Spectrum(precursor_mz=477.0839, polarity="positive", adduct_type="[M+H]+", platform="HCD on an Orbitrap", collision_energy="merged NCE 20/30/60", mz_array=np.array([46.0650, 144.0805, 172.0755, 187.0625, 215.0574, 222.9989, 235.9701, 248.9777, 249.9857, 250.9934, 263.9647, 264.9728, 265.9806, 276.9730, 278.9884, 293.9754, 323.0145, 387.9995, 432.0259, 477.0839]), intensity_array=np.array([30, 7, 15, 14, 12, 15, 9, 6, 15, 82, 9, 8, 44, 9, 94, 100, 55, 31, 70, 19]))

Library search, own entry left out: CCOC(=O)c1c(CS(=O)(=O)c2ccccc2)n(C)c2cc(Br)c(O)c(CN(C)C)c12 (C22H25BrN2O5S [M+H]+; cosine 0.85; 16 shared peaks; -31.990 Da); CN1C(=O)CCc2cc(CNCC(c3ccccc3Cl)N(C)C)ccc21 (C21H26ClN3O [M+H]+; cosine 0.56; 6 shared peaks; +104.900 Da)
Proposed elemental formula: C22H25BrN2O3S
Interpreted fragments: 432.0259 C20H19BrNO3S+; 293.9754 C12H9BrNO3+; 265.9806 C11H9BrNO2+
To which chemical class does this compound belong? Indolecarboxylic acids and derivatives
Elucidated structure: CCOC(=O)c1c(CSc2ccccc2)n(C)c2cc(Br)c(O)c(CN(C)C)c12
What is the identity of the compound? Arbidol
